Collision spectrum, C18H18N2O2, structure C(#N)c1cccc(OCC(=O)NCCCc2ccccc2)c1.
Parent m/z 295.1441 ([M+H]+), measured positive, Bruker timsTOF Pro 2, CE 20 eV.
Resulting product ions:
73.0525, 4
91.0547, 28
105.0704, 14
118.0778, 3
119.0859, 7
131.0862, 8
132.0452, 13
136.1129, 15
148.1130, 7
176.1081, 6
177.0662, 4
177.1149, 5
217.0977, 7
267.1498, 3
295.1449, 100
